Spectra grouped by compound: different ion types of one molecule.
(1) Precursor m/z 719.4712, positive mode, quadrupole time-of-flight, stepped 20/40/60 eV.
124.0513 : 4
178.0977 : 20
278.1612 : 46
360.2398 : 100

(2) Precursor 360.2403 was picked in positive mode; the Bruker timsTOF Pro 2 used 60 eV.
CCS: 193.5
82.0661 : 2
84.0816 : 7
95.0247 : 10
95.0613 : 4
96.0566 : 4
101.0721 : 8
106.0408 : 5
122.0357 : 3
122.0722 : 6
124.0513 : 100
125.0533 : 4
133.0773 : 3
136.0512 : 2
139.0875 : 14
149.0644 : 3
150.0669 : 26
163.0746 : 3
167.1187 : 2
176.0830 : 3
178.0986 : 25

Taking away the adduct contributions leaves 359.2320 from 719.4712 as [2M+H]+, 359.2330 from 360.2403 as [M+H]+.
From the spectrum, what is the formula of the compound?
C19H29N5O2
Note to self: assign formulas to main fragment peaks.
from the [2M+H]+ precursor, 360.2398 C19H30N5O2+; 278.1612 C13H20N5O2+; 178.0977 C9H12N3O+; 124.0513 C5H6N3O+
Give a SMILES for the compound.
O=C1NCCCN1C1CCN(c2cncc(OC3CCCCC3)n2)CC1
